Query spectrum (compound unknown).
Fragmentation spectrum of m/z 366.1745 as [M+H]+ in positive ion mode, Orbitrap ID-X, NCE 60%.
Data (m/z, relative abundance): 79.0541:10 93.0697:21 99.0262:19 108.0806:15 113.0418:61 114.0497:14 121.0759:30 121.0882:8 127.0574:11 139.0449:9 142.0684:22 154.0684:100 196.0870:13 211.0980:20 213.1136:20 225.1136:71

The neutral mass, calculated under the [M+H]+ assumption, is 366.1745 - 1.0073 = 365.1672 Da.
Only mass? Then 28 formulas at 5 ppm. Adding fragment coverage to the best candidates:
C16H28FNO5S 0.0 ppm, 90%
C20H23N5S -0.5 ppm, 100%
C12H27N7O2S2 +1.3 ppm, 72%
C17H24FN5OS -3.7 ppm, 100%
C17H29F2NOS2 +3.7 ppm, 90%
Coverage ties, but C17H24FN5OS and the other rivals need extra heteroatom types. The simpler C20H23N5S is right (-0.5 ppm; RDBE 12).
Candidate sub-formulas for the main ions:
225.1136 C13H13N4+, loss of C7H11NS
213.1136 C12H13N4+, loss of C8H11NS
211.0980 C12H11N4+, loss of C8H13NS
196.0870 C12H10N3+, loss of C8H14N2S
154.0684 C8H12NS+, loss of C12H12N4
142.0684 C7H12NS+, loss of C13H12N4
121.0759 C7H9N2+, loss of C13H15N3S
Cleavage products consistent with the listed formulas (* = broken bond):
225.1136 *CNc1nc(-c2cccnc2)nc2c1CCC2
213.1136 *Nc1nc(-c2cccnc2)nc2c1CCC2
211.0980 *Nc1nc(-c2cccnc2)nc2c1CCC2
196.0870 *c1nc(-c2cccnc2)nc2c1CCC2
Conclusion: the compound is N(Cc1nc(C(C)(C)C)cs1)c1nc(-c2cccnc2)nc2c1CCC2, formula C20H23N5S.
